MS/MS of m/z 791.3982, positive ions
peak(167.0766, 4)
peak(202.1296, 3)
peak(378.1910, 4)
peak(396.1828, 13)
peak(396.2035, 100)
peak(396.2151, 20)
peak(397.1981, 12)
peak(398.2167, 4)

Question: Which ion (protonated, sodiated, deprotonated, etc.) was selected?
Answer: [2M+H]+
Question: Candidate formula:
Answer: C21H25N5O3
Question: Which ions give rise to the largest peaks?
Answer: 396.2035 C21H26N5O3+
Question: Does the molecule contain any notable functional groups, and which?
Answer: amide, imide, urea, benzene ring, pyrazole
Question: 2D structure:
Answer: Cc1c(NC(=O)CN2C(=O)NC3(CCCC3)C2=O)c(C)nn1-c1ccc(C)cc1
Question: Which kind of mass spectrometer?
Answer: Bruker timsTOF Pro 2
Question: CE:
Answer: 60 eV
Question: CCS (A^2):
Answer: 288.4
